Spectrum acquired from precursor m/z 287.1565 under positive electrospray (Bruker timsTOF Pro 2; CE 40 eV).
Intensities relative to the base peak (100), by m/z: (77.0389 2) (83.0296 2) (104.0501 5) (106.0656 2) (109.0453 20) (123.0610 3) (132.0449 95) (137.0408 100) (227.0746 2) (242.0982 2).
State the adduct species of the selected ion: [M+H]+
Which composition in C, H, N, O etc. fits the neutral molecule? C17H19FN2O
Please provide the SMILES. CCNCc1ccccc1NC(=O)c1ccc(F)c(C)c1
